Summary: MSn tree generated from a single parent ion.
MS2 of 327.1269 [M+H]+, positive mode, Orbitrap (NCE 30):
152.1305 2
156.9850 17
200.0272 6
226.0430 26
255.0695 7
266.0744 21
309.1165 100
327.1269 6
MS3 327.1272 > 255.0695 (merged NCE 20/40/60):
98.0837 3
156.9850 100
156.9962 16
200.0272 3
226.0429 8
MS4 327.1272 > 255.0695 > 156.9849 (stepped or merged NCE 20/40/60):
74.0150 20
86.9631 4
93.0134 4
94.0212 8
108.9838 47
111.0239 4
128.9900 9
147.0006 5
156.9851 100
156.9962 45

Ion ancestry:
C16H21ClFN2O2+ -(C4H8O)-> C12H13ClFN2O+ -(C5H10N2)-> C7H3ClFO+
1. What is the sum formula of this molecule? C16H20ClFN2O2
2. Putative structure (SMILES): c1(Cl)cccc(F)c1C(=O)N1CCN(CC(O)C2CC2)CC1
